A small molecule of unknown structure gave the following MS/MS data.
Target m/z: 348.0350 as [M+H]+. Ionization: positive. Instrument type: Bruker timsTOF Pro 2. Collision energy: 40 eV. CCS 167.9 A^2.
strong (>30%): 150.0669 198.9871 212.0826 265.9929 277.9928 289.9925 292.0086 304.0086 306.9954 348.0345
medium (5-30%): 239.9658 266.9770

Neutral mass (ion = [M+H]+): 348.0350 - 1.0073 = 347.0277 Da.
The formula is C15H14BrN3O2 (+2.3 ppm, RDBE 10).
Here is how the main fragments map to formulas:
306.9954 C12H10BrN3O2+, loss of C3H5
304.0086 C13H11BrN3O+, loss of C2H4O
292.0086 C12H11BrN3O+, loss of C3H4O
289.9925 C12H9BrN3O+, loss of C3H6O
277.9928 C11H9BrN3O+, loss of C4H6O
265.9929 C10H9BrN3O+, loss of C5H6O
150.0669 C7H8N3O+, loss of C8H7BrO
Taken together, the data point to Brc1ccccc1Oc1cc(N2C3COCC2C3)ncn1 (C15H14BrN3O2).
